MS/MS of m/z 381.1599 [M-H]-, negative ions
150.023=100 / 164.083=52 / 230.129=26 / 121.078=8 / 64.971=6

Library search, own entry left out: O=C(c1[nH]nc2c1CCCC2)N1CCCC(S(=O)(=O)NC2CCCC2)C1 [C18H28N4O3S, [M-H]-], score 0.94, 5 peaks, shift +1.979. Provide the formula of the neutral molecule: C17H26N4O4S. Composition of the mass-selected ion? C17H25N4O4S-. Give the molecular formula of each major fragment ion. 230.129 C13H16N3O-, 164.083 C8H10N3O-, 150.023 C4H8NO3S-, 121.078 C7H9N2-, 64.971 HO2S-. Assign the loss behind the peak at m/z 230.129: C4H9NO3S. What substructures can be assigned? amide, sulfonamide, piperidine, morpholine, pyrazole. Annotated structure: C1C(S(=O)(=O)N2CCOCC2)CCCN1C(=O)c1[nH]nc2c1CCCC2. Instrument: Bruker timsTOF Pro 2. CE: 40 eV. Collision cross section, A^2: 197.6.
